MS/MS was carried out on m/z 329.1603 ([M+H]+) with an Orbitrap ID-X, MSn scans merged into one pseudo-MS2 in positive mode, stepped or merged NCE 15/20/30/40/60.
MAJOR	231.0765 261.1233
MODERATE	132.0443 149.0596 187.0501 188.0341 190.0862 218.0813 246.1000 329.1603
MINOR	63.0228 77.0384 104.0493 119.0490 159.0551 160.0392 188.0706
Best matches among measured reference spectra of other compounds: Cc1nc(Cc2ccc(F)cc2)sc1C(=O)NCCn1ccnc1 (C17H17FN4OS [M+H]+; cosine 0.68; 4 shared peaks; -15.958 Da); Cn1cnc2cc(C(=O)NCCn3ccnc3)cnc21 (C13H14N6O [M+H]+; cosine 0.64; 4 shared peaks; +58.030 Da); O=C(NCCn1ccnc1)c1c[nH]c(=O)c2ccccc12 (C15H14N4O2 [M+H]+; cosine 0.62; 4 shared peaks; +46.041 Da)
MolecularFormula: C17H20N4O3
Calculated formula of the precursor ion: C17H21N4O3+
Structure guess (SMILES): COc1ccc(OC)c2c1cc(C(=O)NCCn1ccnc1)n2C
Can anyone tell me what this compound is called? N-[2-(1H-imidazol-1-yl)ethyl]-4,7-dimethoxy-1-methyl-1H-indole-2-carboxamide
